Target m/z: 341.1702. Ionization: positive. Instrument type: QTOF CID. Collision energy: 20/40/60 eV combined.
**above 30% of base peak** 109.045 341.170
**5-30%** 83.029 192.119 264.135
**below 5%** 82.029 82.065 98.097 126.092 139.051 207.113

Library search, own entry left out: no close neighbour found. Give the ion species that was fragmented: [M+H]+. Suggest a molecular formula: C17H25FN2O2S. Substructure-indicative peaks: 109.045 = fluorobenzyl. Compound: 1-cyclobutyl-N-{1-[(2-fluorophenyl)methyl]piperidin-4-yl}methanesulfonamide. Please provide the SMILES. O=S(=O)(CC1CCC1)NC1CCN(Cc2ccccc2F)CC1.
